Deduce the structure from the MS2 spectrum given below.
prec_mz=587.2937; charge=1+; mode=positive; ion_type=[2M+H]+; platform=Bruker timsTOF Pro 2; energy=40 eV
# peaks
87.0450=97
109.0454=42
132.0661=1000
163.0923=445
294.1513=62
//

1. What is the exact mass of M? 293.1427
2. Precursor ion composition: C32H41F2N2O6+
3. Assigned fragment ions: 163.0923 C11H12F+; 132.0661 C5H10NO3+; 109.0454 C7H6F+; 87.0450 C4H7O2+
4. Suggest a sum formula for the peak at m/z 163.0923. C11H12F+
5. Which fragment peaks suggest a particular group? 109.0454 = fluorobenzyl
6. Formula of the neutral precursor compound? C16H20FNO3
7. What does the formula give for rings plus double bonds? 7
8. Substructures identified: amide, benzene ring, aryl fluoride
9. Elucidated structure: O=C(NC1(c2ccc(F)cc2)CCCC1)C1COCCO1
